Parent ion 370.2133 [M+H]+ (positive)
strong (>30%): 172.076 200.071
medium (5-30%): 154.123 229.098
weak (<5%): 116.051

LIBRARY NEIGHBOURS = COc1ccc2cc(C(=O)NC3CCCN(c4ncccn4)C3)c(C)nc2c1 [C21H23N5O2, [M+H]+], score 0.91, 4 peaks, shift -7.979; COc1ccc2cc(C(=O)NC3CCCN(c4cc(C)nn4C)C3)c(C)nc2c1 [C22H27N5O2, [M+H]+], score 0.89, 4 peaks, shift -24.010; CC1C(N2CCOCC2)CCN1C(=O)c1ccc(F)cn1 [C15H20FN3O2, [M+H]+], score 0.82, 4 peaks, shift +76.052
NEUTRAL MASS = 369.2052
FORMULA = C21H27N3O3
SMILES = COc1ccc2nc(C)c(C(=O)NCCC(=O)N3CCCCCC3)cc2c1
NAME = N-[3-(azepan-1-yl)-3-oxopropyl]-6-methoxy-2-methylquinoline-3-carboxamide
INSTRUMENT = Bruker timsTOF Pro 2
COLLISION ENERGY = 40 eV
CCS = 197.4
